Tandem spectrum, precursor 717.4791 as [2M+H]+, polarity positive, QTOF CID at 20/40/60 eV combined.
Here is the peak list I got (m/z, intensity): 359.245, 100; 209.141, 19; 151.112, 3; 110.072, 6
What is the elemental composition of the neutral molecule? C20H30N4O2. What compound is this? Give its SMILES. COC1CC(c2nnc3n2CCC3)N(C(=O)C=C2CCC(C)(C)CC2)C1.
